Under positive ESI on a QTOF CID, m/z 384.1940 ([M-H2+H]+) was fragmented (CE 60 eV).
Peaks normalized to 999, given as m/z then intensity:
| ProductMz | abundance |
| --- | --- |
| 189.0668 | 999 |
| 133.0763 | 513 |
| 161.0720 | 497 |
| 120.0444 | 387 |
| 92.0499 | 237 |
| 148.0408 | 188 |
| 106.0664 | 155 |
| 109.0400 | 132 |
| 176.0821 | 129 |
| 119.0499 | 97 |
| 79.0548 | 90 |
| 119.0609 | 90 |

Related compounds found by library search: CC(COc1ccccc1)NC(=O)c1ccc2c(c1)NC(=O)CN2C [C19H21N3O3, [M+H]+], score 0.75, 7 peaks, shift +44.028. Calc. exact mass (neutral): 385.2002. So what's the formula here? C21H27N3O4. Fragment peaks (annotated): 189.0668 C10H9N2O2+; 161.0720 C9H9N2O+; 133.0763 C8H9N2+. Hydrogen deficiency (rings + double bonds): 10. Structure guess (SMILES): Cc1ccc(-c2nn(C)cc2C(=O)N2CCC3CC(CC(=O)O)CCC3C2)o1.
